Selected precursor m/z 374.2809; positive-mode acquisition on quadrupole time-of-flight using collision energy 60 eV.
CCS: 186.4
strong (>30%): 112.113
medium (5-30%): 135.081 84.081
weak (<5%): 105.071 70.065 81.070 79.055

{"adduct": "[M+H]+", "formula": "C22H35N3O2", "smiles": "COc1ccccc1C(C)CC(=O)N1CCN(CC2CCCCN2C)CC1"}
